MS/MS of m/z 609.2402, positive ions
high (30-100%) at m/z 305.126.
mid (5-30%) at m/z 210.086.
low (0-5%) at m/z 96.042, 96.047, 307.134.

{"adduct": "[2M+H]+", "neutral_mass": "304.1172", "formula": "C14H16N4O4", "precursor_ion": "C28H33N8O8+", "fragments": "210.086 C9H12N3O3+", "smiles": "n1c(C)oc(=O)n1CC(=O)N1CCC(Oc2ccncc2)C1", "instrument": "Bruker timsTOF Pro 2", "collision_energy": "40 eV", "ccs": "235.4"}
